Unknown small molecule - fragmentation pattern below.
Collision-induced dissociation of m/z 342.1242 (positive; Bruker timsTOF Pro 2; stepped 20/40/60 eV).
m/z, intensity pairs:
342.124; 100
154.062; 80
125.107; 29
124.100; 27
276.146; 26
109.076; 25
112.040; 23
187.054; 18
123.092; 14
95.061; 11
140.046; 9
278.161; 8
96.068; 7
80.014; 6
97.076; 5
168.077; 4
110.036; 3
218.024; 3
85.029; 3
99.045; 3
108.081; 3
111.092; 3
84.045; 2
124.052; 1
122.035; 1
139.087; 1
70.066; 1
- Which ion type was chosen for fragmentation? [M+H]+
- Neutral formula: C13H19N5O4S
- Propose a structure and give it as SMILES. CCn1nc(C)c(S(=O)(=O)Nc2cc(C(=O)OC)n(C)n2)c1C
- What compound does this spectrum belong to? methyl 3-(1-ethyl-3,5-dimethyl-1H-pyrazole-4-sulfonamido)-1-methyl-1H-pyrazole-5-carboxylate
